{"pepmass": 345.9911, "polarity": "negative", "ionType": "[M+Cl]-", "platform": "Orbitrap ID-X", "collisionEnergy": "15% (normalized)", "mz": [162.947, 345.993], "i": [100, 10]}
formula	C12H13N3OS3
fragments	162.947 C3H3N2S3-
groups	amide, thioether, benzene ring
name	3-{[3-(methylsulfanyl)-1,2,4-thiadiazol-5-yl]sulfanyl}-N-phenylpropanamide
smiles	CSc1nsc(SCCC(=O)Nc2ccccc2)n1
